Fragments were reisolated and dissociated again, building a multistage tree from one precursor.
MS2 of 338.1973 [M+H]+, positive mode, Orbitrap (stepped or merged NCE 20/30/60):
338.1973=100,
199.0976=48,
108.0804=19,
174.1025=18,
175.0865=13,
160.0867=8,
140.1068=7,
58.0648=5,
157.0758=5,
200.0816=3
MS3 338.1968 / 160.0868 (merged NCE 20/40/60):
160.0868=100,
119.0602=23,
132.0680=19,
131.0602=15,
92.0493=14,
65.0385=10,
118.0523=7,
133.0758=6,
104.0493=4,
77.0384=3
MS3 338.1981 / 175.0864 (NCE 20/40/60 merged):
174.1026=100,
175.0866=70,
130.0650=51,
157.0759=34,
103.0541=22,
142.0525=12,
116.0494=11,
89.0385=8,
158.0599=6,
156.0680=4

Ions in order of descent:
C19H24N5O+, minus C10H14N2O gives C9H10N3+
FORMULA	C19H23N5O
SMILES	Cc1nc(Nc2nc(=O)cc(CCC(C)C)[nH]2)nc2c(C)cccc12
